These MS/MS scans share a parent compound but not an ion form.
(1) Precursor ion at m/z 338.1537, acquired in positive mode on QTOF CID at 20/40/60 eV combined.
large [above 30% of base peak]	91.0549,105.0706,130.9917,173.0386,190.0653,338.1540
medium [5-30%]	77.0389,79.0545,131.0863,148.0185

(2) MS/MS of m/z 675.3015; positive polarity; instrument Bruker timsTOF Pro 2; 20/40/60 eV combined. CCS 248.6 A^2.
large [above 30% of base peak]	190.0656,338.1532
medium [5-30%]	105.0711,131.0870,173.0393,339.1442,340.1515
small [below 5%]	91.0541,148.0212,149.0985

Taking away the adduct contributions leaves 337.1464 from 338.1537 as [M+H]+; 337.1471 from 675.3015 as [2M+H]+.
Give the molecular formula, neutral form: C16H23N3O3S. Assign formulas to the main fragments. from the [2M+H]+ precursor, 338.1532 C16H24N3O3S+, 131.0870 C10H11+, 105.0711 C8H9+. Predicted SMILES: CC(c1ccccc1)C(CO)NS(=O)(=O)c1cn(C(C)C)cn1.
